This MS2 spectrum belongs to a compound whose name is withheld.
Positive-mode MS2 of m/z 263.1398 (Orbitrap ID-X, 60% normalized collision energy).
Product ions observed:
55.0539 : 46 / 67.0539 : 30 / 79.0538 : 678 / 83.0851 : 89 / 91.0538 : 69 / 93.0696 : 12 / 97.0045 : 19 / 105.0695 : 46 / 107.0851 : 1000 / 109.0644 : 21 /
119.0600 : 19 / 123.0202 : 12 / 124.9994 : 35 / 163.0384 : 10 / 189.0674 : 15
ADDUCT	[M+H]+
FORMULA	C12H23O4P
NAME	Diethyl (2-cyclohexyl-2-oxoethyl)phosphonate
SMILES	C(C)OP(=O)(CC(=O)C1CCCCC1)OCC
